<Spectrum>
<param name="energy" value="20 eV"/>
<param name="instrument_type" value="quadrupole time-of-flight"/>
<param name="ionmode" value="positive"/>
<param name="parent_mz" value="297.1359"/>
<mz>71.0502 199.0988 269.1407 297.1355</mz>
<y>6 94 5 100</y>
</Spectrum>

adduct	[M+H]+
candidate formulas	C13H25FO2S2 (+2.1 ppm), C12H24O6S (-2.5 ppm), C16H16N4O2 (+4.4 ppm); 30 CHNOPSFCl formulas within 10 ppm
formula	C16H16N4O2
neutral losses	CO (carbon monoxide) to 269.1407
smiles	Cc1c(C#N)nn(-c2ccccc2)c1NC(=O)C1CCCO1
